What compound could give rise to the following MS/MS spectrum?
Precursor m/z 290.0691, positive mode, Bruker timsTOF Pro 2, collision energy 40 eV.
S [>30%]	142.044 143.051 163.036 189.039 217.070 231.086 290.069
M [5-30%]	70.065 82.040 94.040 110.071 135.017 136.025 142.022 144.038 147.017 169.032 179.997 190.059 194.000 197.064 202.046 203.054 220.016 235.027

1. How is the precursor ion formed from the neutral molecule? [M+H]+
2. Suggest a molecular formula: C10H10F3N5S
3. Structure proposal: CCc1nnc(Sc2nccc(C(F)(F)F)n2)n1C
